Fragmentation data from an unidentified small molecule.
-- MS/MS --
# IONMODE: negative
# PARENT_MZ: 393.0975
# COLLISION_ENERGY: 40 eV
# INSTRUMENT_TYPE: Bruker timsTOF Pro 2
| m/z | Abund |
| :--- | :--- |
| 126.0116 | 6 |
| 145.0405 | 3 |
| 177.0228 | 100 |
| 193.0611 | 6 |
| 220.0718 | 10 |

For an [M+HCOO]- ion, the uncharged species has mass 393.0975 - 44.9982 = 348.0993 Da.
formula_candidates=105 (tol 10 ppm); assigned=C16H17ClN4O3; error=+1.1 ppm; rdbe=10
Annotated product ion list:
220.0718 C10H10N3O3-, loss of C7H8ClNO2
177.0228 C9H6ClN2-, loss of C8H12N2O5
Answer: C16H17ClN4O3, COC1CC(C(N)=O)N(C(=O)c2cnn(-c3ccc(Cl)cc3)c2)C1
